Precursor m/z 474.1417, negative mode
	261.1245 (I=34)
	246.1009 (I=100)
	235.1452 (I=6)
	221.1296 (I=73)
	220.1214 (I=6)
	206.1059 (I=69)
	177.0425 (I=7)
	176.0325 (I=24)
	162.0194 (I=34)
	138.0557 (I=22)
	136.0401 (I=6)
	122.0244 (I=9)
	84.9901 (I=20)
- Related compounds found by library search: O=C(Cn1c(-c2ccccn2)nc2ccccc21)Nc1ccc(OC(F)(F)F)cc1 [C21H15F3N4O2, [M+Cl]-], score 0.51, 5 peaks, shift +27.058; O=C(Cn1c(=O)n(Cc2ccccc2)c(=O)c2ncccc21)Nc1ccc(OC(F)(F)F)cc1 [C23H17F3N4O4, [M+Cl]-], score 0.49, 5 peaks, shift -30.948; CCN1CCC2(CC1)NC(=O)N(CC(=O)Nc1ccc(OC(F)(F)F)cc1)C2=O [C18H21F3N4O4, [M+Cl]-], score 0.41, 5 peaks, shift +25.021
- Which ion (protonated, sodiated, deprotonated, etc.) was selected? [M+Cl]-
- Theoretical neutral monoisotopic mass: 439.1719
- Candidate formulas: C21H24F3N3O4 (+0.9 ppm), C17H33Cl2F2NO5 (+4.4 ppm), C28H26NO2P (+5.0 ppm); 93 CHNOPSFCl formulas within 5 ppm
- Give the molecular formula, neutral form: C21H24F3N3O4
- Which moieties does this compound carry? amide, methoxy, tertiary amine, benzene ring, pyridine, piperidine, trifluoromethyl
- SMILES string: COc1cn(CC(=O)Nc2ccc(OC(F)(F)F)cc2)c(CN2CCCCC2)cc1=O
- Which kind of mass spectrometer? Orbitrap ID-X
- CE: 60% (normalized)
